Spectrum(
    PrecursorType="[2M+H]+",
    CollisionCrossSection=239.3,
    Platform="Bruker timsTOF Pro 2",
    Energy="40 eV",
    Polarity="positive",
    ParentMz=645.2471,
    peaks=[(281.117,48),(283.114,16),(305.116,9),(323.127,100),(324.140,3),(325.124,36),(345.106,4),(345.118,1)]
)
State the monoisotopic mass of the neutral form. 322.1197. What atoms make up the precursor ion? C30H39Cl2N8O4+. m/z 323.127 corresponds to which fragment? C15H20ClN4O2+. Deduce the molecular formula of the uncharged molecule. C15H19ClN4O2. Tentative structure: CN1CC2CCC(CC1=O)N2C(=O)c1[nH]nc(C2CC2)c1Cl.
